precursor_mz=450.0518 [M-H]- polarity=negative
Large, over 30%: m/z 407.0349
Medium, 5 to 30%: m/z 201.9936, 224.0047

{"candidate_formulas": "C10H23Cl2F3N5O3PS (+0.5 ppm), C18H13ClF3N7S (-0.7 ppm), C20H16ClF6NS (-1.2 ppm), C25H10FN3O5 (-3.0 ppm); 181 CHNOPSFCl formulas within 5 ppm", "formula": "C18H13ClF3N7S", "fragments": "224.0047 C9H7ClN3S-", "smiles": "Cn1c(SCc2nnnn2-c2ccc(C(F)(F)F)cc2)nnc1-c1ccccc1Cl", "instrument": "Orbitrap ID-X", "collision_energy": "NCE 15"}
